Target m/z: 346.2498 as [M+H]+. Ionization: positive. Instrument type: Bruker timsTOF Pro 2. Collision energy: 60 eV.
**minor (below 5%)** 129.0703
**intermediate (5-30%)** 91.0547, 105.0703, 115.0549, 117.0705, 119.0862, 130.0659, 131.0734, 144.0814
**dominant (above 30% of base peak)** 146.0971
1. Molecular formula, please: C20H31N3O2
2. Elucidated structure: CC1CN(CCCNC(=O)CN2CCc3ccccc3C2)CC(C)O1
